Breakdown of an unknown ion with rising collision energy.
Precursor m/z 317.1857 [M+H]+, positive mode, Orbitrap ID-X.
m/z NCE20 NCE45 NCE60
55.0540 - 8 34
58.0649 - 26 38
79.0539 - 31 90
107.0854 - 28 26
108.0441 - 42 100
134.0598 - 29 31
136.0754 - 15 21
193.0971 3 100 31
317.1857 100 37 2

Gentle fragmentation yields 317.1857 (C18H25N2O3+) as the main ion, while stronger fragmentation makes 108.0441 (C6H6NO+) the main ion.
Assign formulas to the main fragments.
193.0971 C10H13N2O2+; 136.0754 C8H10NO+; 134.0598 C8H8NO+; 108.0441 C6H6NO+; 107.0854 C8H11+; 79.0539 C6H7+; 58.0649 C3H8N+; 55.0540 C4H7+
MolecularFormula:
C18H24N2O3
Write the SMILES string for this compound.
CN1CCOc2ccc(NC(=O)CCC3CCCC3)cc2C1=O
